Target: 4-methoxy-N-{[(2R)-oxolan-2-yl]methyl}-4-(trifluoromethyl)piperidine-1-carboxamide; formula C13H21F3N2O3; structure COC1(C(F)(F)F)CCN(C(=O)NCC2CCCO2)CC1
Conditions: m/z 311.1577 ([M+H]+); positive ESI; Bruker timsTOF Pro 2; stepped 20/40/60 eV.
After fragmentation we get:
103.0357:8[C5H5F2+] 115.0357:8[C6H5F2+] 132.0622:10[C6H8F2N+] 152.0685:14[C6H9F3N+] 166.0841:14[C7H11F3N+] 184.0947:33[C7H13F3NO+] 210.0738:38[C8H11F3NO2+] 311.1582:100[C13H22F3N2O3+]
CCS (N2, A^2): 167.7
